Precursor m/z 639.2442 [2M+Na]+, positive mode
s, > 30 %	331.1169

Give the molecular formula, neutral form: C17H16N4O2. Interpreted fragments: 331.1169 C17H16N4NaO2+. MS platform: Bruker timsTOF Pro 2. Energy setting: stepped 20/40/60 eV. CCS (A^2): 244.2.
